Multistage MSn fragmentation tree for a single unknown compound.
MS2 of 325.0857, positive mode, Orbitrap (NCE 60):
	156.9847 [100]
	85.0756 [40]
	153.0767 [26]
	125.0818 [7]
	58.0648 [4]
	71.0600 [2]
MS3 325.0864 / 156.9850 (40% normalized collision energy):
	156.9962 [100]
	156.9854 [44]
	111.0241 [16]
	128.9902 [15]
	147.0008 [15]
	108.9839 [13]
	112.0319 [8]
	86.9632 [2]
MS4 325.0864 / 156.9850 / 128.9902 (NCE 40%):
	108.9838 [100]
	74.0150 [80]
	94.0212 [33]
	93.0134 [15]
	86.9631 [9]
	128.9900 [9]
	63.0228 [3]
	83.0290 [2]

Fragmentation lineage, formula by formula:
C14H15ClFN4O2+, minus C7H12N4O gives C7H3ClFO+, minus CO gives C6H3ClF+
Which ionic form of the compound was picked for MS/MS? [M+H]+
Write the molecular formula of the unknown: C14H14ClFN4O2
What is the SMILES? N(C(=O)c1ccc(F)cc1Cl)c1cnc(OC)nc1N(C)C
